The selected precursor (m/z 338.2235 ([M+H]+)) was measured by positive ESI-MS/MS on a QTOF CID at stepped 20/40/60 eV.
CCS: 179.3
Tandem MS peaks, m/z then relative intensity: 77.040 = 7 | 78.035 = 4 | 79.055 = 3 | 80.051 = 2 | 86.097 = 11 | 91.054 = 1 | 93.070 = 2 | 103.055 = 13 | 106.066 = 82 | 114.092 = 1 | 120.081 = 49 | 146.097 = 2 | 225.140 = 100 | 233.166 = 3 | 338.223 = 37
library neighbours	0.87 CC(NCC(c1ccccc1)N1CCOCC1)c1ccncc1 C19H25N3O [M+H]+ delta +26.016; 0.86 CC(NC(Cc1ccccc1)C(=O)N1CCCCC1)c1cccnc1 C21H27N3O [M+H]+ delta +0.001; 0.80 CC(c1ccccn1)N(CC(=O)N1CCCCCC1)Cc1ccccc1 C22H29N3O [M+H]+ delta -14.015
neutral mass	337.2154
candidate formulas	C21H27N3O (+2.4 ppm), C11H28FN9S (-3.0 ppm), C16H27F4N3 (+6.3 ppm), C14H24FN9 (+7.0 ppm); 17 CHNOPSFCl formulas within 10 ppm
formula	C21H27N3O
groups	amide, secondary amine, benzene ring, pyridine, piperidine
smiles	CC(NC(Cc1ccccc1)C(=O)N1CCCCC1)c1ccncc1
